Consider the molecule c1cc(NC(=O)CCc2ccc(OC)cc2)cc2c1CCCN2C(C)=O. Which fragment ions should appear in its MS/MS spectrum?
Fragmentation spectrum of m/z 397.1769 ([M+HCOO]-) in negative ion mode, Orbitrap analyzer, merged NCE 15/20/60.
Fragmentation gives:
peak_mz      height       assignment
--------------------------------------
351.171      100          C21H23N2O3-
309.160      9            C19H21N2O2-
189.102      7            C11H13N2O-
161.108      4            C10H13N2-
147.092      28           C9H11N2-
119.050      15           C8H7O-
44.998       18
